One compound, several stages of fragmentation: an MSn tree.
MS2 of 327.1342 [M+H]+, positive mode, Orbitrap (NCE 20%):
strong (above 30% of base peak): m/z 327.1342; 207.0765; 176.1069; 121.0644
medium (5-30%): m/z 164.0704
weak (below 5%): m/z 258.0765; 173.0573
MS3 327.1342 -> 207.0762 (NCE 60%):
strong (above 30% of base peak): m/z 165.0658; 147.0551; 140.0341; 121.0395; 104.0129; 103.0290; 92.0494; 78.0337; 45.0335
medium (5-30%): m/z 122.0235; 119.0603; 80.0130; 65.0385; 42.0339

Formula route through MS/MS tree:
C18H19N2O4+ -(C8H8O)-> C10H11N2O3+
{"formula": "C18H18N2O4", "smiles": "COc1ccccc1CN(C(=O)c1cncc(C(=O)O)c1)C1CC1"}
